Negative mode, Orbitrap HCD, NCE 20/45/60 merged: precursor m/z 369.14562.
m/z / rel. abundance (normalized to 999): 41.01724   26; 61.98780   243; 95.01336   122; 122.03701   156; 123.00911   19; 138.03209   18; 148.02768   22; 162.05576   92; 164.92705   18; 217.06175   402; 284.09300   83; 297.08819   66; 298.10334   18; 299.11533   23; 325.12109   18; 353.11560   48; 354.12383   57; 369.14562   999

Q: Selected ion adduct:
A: [M-H]-
Q: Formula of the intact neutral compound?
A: C20H22N2O5
Q: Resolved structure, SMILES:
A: c1(OC)cc(OC)cc(C(=O)Nc2ccc(N3CCCC3=O)c(OC)c2)c1
